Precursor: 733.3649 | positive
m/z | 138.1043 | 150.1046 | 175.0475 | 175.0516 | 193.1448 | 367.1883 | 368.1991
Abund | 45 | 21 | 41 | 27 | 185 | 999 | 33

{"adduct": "[2M+H]+", "formula": "C19H22N6O2", "precursor_ion": "C38H45N12O4+", "fragments": "367.1883 C19H23N6O2+, 193.1448 C10H17N4+, 138.1043 C7H12N3+", "groups": "amide; furan; pyrazole", "smiles": "Cc1ccc(-c2cc(C(=O)N3CCn4c(nnc4C4CCCC4)C3)[nH]n2)o1", "instrument": "Bruker timsTOF Pro 2", "collision_energy": "60 eV"}
